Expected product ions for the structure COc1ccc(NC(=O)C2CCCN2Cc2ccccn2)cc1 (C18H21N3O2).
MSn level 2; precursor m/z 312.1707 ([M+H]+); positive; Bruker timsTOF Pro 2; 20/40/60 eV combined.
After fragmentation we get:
+++ (above 30% of base peak): 161.1082. ++ (5-30%): 92.0497, 93.0570, 312.1713. + (below 5%): 68.0497, 94.0646, 144.0816.
CCS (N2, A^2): 178.2
